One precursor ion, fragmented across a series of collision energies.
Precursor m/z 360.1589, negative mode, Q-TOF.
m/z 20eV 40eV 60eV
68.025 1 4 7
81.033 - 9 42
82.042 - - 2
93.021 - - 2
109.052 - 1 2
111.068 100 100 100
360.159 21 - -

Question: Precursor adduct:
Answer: [M-H]-
Question: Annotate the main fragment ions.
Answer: 111.068 C4H7N4-, 81.033 C5H5O-
Question: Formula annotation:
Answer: C18H24ClN5O
Question: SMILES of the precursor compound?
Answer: c1(Cl)ccc(C2CCCCCC2NC(=O)N(C)Cc2nnc[nH]2)cc1
Question: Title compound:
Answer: 1-[2-(4-chlorophenyl)cycloheptyl]-3-methyl-3-[(4H-1,2,4-triazol-3-yl)methyl]urea
